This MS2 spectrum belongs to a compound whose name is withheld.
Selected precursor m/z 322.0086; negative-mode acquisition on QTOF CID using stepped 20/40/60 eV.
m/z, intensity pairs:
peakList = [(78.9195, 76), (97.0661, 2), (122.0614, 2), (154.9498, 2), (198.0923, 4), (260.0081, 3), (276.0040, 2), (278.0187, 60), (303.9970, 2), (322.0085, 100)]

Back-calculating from [M-H]-, 322.0086 + 1.0073 yields a neutral mass of 323.0159 Da.
The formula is C14H14BrNO3 (+0.5 ppm, RDBE 8).
Which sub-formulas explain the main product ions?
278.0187 C13H13BrNO-, loss of carbon dioxide (CO2)
198.0923 C13H12NO-, loss of CHBrO2
78.9195 Br-, loss of C14H13NO3; bromide
Compound: 2-{[1-(4-bromophenyl)cyclopropyl]carbamoyl}cyclopropane-1-carboxylic acid. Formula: C14H14BrNO3. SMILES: C1(NC(=O)C2CC2C(=O)O)(c2ccc(Br)cc2)CC1.
